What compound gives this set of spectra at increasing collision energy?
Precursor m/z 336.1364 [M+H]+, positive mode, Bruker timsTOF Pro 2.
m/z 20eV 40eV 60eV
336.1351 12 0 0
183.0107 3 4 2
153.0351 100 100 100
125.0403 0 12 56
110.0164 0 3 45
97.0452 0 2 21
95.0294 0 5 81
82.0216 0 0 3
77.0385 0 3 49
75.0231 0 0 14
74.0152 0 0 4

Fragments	153.0351 C8H6FO2+, 125.0403 C7H6FO+, 97.0452 C6H6F+, 95.0294 C6H4F+, 77.0385 C6H5+, 75.0231 C6H3+
Formula	C16H18FN3O4
Smiles	COc1ccc(C(=O)NCc2nnc(C3CCCOC3)o2)cc1F
Name	3-fluoro-4-methoxy-N-{[5-(oxan-3-yl)-1,3,4-oxadiazol-2-yl]methyl}benzamide
